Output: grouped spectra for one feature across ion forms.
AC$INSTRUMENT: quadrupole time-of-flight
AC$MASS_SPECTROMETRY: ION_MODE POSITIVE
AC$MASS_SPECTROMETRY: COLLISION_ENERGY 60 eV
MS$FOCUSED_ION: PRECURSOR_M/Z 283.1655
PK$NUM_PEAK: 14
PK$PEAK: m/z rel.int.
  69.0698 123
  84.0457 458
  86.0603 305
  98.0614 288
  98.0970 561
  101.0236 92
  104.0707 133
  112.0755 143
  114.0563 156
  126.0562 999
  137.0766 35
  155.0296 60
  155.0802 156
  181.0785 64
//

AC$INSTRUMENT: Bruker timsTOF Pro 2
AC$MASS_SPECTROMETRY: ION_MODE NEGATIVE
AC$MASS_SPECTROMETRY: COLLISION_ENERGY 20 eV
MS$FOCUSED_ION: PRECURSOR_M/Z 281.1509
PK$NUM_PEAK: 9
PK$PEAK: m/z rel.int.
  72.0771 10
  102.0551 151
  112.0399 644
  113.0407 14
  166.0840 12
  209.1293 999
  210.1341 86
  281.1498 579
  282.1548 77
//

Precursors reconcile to 282.1582 from 283.1655 as [M+H]+, 282.1582 from 281.1509 as [M-H]-.
FORMULA	C14H22N2O4
FRAGMENTS	from the [M-H]- precursor, 209.1293 C11H17N2O2-; 112.0399 C5H6NO2-; 102.0551 C4H8NO2-
SMILES	CN(CCC(=O)O)C(=O)C1CC(=O)N(C2CCCC2)C1
